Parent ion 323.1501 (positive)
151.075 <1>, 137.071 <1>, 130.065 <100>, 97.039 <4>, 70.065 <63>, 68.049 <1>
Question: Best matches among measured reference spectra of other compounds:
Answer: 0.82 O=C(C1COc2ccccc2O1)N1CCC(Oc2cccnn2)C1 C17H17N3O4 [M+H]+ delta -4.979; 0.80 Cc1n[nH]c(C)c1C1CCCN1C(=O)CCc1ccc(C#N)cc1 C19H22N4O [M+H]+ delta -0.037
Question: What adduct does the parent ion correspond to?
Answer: [M+H]+
Question: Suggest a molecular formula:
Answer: C18H18N4O2
Question: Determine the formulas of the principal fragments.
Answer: 130.065 C9H8N+, 97.039 C4H5N2O+, 70.065 C4H8N+
Question: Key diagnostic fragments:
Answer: 130.065 = indolylmethyl (quinolinium), 70.065 = pyrrolinium (proline/pyrrolidine immonium)
Question: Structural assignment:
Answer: O=C(Cc1c[nH]c2ccccc12)N1CCC(Oc2cnccn2)C1
Question: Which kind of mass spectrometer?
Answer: Orbitrap ID-X
Question: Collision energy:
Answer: NCE 60
